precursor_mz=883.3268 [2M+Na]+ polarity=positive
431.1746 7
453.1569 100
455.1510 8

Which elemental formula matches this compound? C21H26N4O4S. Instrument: Bruker timsTOF Pro 2. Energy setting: 20 eV. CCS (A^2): 284.2.
